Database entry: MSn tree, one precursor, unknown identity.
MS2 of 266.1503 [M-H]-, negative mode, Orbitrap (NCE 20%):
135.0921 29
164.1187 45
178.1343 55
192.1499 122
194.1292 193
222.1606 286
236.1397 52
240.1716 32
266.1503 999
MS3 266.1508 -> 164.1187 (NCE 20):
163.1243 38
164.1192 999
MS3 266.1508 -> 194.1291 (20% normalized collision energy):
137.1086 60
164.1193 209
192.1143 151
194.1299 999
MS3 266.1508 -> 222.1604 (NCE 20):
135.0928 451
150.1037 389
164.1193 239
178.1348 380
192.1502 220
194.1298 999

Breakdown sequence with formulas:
C13H20N3O3- -(C4H6O3)-> C9H14N3-
C13H20N3O3- -(C3H4O2)-> C10H16N3O-
C13H20N3O3- -(CO2)-> C12H20N3O-
{"formula": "C13H21N3O3", "smiles": "C(C)(C)(C)c1cc(N(CC)CCO)nc(C(=O)O)n1"}
